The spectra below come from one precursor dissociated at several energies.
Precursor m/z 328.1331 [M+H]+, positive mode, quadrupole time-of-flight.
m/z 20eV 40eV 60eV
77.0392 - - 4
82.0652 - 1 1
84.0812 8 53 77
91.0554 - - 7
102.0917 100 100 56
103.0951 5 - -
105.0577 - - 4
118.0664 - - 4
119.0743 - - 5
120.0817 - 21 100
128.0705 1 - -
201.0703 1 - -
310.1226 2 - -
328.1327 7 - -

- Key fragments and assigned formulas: 102.0917 C5H12NO+; 84.0812 C5H10N+
- Formula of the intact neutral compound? C14H21N3O4S
- What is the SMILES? CNS(=O)(=O)c1ccc(CNC(=O)N(CCO)C2CC2)cc1
